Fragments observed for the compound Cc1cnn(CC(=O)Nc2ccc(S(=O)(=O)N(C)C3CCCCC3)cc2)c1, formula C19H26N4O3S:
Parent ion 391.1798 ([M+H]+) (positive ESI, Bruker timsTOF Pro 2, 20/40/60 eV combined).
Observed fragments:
mz: 309.1030 ab: 100, mz: 95.0607 ab: 51, mz: 278.0600 ab: 27, mz: 230.0928 ab: 12, mz: 214.0981 ab: 11, mz: 132.0448 ab: 9, mz: 391.1806 ab: 7, mz: 104.0498 ab: 4
CCS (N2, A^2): 206.2
